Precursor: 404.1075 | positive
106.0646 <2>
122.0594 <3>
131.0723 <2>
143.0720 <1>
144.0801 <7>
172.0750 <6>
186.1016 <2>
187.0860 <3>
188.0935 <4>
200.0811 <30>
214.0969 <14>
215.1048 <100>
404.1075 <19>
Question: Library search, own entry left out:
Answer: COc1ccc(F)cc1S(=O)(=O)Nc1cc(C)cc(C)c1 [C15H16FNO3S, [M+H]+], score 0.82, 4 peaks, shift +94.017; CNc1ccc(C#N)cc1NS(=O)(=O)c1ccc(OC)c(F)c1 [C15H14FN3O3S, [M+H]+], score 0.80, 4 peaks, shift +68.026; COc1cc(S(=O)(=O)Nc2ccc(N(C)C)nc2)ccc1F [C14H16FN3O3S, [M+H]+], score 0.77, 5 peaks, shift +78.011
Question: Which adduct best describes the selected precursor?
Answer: [M+H]+
Question: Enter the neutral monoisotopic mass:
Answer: 403.1002
Question: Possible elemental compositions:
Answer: C19H18FN3O4S (0.0 ppm), C15H27Cl2NO5S (+3.8 ppm), C17H23FNO5PS (-4.1 ppm); 91 CHNOPSFCl formulas within 5 ppm
Question: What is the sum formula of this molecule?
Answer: C19H18FN3O4S
Question: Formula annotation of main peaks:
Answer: 214.0969 C12H12N3O+; 200.0811 C11H10N3O+; 187.0860 C11H11N2O+
Question: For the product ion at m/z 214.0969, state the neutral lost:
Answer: C7H7FO3S
Question: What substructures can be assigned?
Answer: methoxy, aniline nitrogen, sulfonamide, benzene ring, aryl fluoride
Question: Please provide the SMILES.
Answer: c1cc(OC)nnc1-c1ccc(C)c(NS(=O)(=O)c2ccc(OC)c(F)c2)c1
Question: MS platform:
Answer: Orbitrap ID-X
Question: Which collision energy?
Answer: NCE 20/45/60 merged
